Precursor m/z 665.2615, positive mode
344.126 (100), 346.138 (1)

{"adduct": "[2M+Na]+", "formula": "C20H19NO3", "precursor_ion": "C40H38N2NaO6+", "instrument": "Bruker timsTOF Pro 2", "collision_energy": "20 eV"}
